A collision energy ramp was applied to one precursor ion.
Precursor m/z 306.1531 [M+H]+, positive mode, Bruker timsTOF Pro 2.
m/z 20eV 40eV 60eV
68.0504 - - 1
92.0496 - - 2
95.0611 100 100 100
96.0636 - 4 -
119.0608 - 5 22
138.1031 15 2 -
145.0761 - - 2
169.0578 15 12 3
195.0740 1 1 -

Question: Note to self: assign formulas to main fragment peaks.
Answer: 169.0578 C8H7F2N2+; 138.1031 C7H12N3+; 119.0608 C7H7N2+; 95.0611 C5H7N2+
Question: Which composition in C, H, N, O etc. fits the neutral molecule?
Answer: C15H17F2N5
Question: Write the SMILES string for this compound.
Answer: c1cccc2nc(C(C)NCc3cnn(C)c3)n(C(F)F)c12
